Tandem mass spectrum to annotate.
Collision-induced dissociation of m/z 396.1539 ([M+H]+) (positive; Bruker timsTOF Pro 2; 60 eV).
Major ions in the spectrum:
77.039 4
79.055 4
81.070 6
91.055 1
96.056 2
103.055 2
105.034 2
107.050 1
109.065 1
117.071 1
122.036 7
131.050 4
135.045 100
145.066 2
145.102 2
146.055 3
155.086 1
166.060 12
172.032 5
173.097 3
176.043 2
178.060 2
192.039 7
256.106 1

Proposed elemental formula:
C19H20F3N3O3
Which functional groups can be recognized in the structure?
amide, benzene ring, pyrazole, trifluoromethyl
Best-matching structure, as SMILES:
O=C(Nc1ccn(CC(F)(F)F)n1)C1(c2ccc3c(c2)OCO3)CCCCC1
Name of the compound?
1-(1,3-dioxaindan-5-yl)-N-[1-(2,2,2-trifluoroethyl)-1H-pyrazol-3-yl]cyclohexane-1-carboxamide
